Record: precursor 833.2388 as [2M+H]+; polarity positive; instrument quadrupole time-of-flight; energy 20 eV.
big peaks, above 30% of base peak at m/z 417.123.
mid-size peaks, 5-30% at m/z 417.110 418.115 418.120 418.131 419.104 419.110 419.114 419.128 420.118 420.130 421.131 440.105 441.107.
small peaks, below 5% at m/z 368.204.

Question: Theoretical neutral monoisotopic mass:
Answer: 416.1139
Question: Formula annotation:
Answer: C21H21ClN2O5
